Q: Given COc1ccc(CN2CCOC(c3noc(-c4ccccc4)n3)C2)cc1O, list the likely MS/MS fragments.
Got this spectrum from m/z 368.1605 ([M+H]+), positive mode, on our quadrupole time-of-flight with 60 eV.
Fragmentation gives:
MZ	137.0603	122.0367	94.0420	77.0393	91.0549	79.0551	66.0473
Height	100	64	45	2	2	2	2
assignment	C8H9O2+	C5H4N3O+	-	C6H5+	C7H7+	C6H7+	C5H6+
